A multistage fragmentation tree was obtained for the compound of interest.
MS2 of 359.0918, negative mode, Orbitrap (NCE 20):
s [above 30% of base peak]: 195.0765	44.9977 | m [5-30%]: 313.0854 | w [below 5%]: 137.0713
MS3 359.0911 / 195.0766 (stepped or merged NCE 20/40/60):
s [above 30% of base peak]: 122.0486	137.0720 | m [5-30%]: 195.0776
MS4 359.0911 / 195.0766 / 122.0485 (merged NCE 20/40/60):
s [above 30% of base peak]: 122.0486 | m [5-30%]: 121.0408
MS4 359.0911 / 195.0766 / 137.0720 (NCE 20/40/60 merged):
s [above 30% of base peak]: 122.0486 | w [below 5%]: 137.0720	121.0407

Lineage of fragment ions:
C14H19N2O7S-, minus C5H8O4S gives C9H11N2O3-, minus C2H2O2 gives C7H9N2O-
adduct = [M+HCOO]-
formula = C13H18N2O5S
smiles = n1(CC(=O)NC2CCS(=O)(=O)C2)cc(OC)c(=O)cc1C
